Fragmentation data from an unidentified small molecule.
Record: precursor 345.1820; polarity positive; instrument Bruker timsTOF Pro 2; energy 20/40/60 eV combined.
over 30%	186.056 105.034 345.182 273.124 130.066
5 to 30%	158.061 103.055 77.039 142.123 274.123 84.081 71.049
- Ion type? [M+H]+
- Empirical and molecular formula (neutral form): C19H24N2O4
- List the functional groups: amide; methoxy; benzene ring; morpholine
- Write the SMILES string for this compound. Cc1nc(C(=O)N2CC(COC)OC(C)(C)C2)c(-c2ccccc2)o1
